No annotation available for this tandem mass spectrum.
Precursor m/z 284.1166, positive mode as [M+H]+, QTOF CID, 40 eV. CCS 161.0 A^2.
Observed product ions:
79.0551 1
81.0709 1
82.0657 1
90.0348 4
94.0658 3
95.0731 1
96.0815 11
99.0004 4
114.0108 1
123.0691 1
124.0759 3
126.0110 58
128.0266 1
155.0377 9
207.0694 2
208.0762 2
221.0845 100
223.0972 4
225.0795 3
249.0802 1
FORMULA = C13H18ClN3O2
SMILES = NC(=O)CC1(O)CCCN(Cc2ccncc2Cl)C1
